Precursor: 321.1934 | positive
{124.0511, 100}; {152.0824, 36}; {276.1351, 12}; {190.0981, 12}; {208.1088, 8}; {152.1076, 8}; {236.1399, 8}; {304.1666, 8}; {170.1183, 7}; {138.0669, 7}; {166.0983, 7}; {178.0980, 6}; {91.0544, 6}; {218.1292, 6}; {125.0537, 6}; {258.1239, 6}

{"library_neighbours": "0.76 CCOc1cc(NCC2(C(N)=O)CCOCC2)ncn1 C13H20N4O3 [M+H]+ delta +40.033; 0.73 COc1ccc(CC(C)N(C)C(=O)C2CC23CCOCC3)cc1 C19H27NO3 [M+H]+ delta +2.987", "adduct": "[M+H]+", "formula": "C16H24N4O3", "neutral_losses": "H3N (ammonia) to 304.1666", "smiles": "CCOc1cncc(N2CCC(C3OCCC3C(N)=O)CC2)n1", "instrument": "Bruker timsTOF Pro 2", "collision_energy": "40 eV"}
